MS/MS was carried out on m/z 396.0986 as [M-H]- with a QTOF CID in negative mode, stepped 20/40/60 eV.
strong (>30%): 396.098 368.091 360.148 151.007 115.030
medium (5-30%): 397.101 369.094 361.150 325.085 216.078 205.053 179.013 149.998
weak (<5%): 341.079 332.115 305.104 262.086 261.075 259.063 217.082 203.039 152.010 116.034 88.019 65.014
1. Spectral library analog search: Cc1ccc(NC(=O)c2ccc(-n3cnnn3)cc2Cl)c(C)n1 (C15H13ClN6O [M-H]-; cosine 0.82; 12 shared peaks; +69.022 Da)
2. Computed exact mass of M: 397.1054
3. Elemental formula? C18H16ClN7O2
4. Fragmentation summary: 368.091 C18H15ClN5O2-; 332.115 C18H14N5O2-; 216.078 C11H10N3O2-; 179.013 C7H4ClN4-
5. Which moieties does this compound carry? amide; urea; benzene ring; aryl chloride
6. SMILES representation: Clc1cc(-n2cnnn2)ccc1C(=O)Nc1cccc(N2CCNC2=O)c1C
